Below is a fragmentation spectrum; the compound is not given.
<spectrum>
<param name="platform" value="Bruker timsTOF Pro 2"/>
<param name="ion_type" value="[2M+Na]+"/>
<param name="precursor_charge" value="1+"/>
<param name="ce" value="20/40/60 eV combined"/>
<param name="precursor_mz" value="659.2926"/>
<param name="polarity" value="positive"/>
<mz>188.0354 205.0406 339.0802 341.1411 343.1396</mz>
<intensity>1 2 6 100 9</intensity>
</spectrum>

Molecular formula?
C16H22N4OS
Canonical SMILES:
C(=O)(NCc1csc(C(C)C)n1)N(C)C(C)c1cccnc1
Compound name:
1-methyl-3-{[2-(propan-2-yl)-1,3-thiazol-4-yl]methyl}-1-[1-(pyridin-3-yl)ethyl]urea
